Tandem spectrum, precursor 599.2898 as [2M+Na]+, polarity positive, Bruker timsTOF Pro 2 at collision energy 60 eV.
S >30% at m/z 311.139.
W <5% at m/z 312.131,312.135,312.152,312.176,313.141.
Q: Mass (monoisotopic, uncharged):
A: 288.1508
Q: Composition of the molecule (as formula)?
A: C13H24N2O3S
